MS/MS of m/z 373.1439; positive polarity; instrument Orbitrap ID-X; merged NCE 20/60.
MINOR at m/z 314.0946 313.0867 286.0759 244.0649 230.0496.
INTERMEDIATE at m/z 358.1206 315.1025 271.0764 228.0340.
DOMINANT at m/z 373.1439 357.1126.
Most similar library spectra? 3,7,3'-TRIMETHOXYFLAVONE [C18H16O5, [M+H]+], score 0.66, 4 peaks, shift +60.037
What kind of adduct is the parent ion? [M+H]+
Formula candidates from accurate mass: C17H20N6O2S (-0.6 ppm), C14H24ClF3N4S (+1.1 ppm), C14H18F6N4O (-5.0 ppm); 53 CHNOPSFCl formulas within 5 ppm
Molecular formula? C17H20N6O2S
Formula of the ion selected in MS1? C17H21N6O2S+
Give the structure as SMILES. CC(C)(O)c1cc2nc(-c3cnc(N)nc3)nc(N3CCOCC3)c2s1
